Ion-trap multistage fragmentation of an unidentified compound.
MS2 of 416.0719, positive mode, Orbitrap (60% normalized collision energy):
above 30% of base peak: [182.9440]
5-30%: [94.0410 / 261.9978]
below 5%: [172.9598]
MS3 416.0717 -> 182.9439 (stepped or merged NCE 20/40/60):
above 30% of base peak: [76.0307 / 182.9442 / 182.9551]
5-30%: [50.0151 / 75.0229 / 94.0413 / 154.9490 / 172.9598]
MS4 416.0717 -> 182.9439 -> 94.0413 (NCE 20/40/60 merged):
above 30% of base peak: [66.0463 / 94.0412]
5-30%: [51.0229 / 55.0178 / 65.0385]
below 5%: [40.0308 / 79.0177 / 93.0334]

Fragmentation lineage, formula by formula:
C18H19BrN5O2+ -(C11H15N5O)-> C7H4BrO+
ADDUCT	[M+H]+
FORMULA	C18H18BrN5O2
SMILES	CCCc1cc(=O)nc(-n2nc(C)cc2NC(=O)c2ccccc2Br)[nH]1
